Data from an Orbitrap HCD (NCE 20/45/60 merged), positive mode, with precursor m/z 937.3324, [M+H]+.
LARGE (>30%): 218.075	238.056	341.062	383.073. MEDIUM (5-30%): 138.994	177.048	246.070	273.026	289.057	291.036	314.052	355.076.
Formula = C48H54Cl2N10O2S2
Smiles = Cc1sc2c(c1C)C(c1ccc(Cl)cc1)=NC(CC(=O)NCCCCCCCCCCNC(=O)CC1N=C(c3ccc(Cl)cc3)c3c(sc(C)c3C)-n3c(C)nnc31)c1nnc(C)n1-2
